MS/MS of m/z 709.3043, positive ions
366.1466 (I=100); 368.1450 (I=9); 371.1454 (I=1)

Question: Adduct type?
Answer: [2M+Na]+
Question: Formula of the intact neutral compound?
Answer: C15H25N3O4S
Question: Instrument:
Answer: Bruker timsTOF Pro 2
Question: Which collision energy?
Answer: stepped 20/40/60 eV
Question: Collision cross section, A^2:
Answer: 272.9
